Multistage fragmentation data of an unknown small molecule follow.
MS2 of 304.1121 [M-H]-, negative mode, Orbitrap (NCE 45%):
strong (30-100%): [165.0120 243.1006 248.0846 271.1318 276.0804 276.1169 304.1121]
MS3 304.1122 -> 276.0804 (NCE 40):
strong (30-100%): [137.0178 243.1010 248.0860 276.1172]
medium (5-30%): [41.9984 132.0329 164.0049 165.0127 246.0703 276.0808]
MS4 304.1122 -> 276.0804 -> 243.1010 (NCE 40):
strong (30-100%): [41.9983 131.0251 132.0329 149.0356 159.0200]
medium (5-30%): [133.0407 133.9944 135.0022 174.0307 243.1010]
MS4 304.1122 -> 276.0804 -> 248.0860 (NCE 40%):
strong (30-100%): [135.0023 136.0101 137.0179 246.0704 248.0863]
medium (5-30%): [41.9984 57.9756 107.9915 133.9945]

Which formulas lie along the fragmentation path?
C15H18N3O2S- -(C2H4)-> C13H14N3O2S- -(HS)-> C13H13N3O2-
C15H18N3O2S- -(C2H4)-> C13H14N3O2S- -(CO)-> C12H14N3OS-
1. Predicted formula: C15H19N3O2S
2. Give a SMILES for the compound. CCC1(CNC(=O)c2cnc3c(c2)NC(=O)CS3)CCC1
